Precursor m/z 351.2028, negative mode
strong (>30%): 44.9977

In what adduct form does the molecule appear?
[M+HCOO]-
Formulas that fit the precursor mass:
C15H30O6 (+1.2 ppm), C16H34OS2 (-1.7 ppm), C9H23FN10O (+1.8 ppm), C16H26N4O2 (-3.2 ppm), C14H25F3N4 (+4.8 ppm); 6 CHNOPSFCl formulas within 5 ppm
Empirical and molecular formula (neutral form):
C16H26N4O2
What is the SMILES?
CC1CCCC(C(=O)N2CCCC(O)(Cn3ccnn3)C2)C1
MS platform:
Orbitrap ID-X
Collision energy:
NCE 20%
